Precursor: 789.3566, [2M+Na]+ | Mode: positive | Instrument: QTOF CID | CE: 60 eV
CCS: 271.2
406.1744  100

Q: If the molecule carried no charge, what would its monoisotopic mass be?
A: 383.1845
Q: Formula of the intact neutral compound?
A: C21H25N3O4
Q: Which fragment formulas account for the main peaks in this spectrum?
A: 406.1744 C21H25N3NaO4+
